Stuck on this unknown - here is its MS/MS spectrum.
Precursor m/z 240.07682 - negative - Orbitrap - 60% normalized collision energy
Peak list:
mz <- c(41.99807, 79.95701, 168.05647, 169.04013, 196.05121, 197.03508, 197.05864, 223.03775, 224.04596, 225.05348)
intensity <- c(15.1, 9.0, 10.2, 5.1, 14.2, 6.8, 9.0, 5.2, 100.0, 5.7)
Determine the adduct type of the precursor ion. [M-H]-
What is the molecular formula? C13H11N3O2
Identify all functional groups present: lactam, methoxy, benzene ring, imidazole
Which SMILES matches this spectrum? COc1ccc2c(c1)C(=Cc1cnc[nH]1)C(=O)N2
